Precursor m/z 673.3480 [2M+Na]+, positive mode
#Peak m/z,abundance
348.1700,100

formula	C19H23N3O2
precursor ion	C38H46N6NaO4+
instrument	Bruker timsTOF Pro 2
collision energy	stepped 20/40/60 eV
ccs	261.5
